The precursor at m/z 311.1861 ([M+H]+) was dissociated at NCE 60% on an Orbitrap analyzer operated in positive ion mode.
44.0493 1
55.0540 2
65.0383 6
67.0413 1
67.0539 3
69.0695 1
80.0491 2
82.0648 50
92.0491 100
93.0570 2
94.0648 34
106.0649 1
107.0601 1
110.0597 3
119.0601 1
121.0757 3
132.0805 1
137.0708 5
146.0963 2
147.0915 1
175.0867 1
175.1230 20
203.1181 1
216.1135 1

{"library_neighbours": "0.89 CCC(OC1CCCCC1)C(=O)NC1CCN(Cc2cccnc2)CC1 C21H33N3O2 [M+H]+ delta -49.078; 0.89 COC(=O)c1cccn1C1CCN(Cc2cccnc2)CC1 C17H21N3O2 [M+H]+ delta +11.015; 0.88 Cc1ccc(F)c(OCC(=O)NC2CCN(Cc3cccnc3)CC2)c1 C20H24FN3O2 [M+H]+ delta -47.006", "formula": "C18H22N4O", "precursor_ion": "C18H23N4O+", "fragments": "175.1230 C11H15N2+, 94.0648 C6H8N+, 92.0491 C6H6N+, 82.0648 C5H8N+, 65.0383 C5H5+", "smiles": "n1cccc(CN2CCC(n3nc(C4CC4)ccc3=O)CC2)c1"}
